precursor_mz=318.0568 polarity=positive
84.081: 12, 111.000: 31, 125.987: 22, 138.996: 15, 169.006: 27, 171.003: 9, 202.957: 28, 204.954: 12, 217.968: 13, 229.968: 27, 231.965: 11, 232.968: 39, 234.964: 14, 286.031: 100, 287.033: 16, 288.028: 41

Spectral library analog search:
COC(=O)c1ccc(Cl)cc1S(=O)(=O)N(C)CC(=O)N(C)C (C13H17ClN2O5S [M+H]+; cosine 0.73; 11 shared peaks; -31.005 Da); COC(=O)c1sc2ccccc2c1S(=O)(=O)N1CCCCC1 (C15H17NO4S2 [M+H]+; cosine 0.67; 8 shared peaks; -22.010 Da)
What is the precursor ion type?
[M+H]+
Assigned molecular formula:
C13H16ClNO4S
Major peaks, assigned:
286.031 C12H13ClNO3S+; 232.968 C8H6ClO4S+; 202.957 C7H4ClO3S+; 169.006 C8H6ClO2+; 111.000 C6H4Cl+
Precursor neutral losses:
CH4O (methanol) to 286.031, C5H11N (piperidine) to 232.968
Does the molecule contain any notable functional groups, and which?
ester; methoxy; sulfonamide; benzene ring; piperidine; aryl chloride
2D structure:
COC(=O)c1ccc(Cl)cc1S(=O)(=O)N1CCCCC1
Instrument:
Bruker timsTOF Pro 2
Which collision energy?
20/40/60 eV combined
Collision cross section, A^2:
162.9
